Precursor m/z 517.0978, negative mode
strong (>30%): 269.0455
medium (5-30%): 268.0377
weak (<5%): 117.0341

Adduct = [M-H]-
Formula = C24H22O13
Rdbe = 14
Class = Phenylpropanoids and polyketides / Flavonoids
Smiles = O=C(CC(=O)O)OCC1OC(Oc2cc(O)c3c(=O)cc(-c4ccc(O)cc4)oc3c2)C(O)C(O)C1O
Name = 6''-Malonylcosmosiin
Instrument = Orbitrap ID-X
Collision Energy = NCE 60%
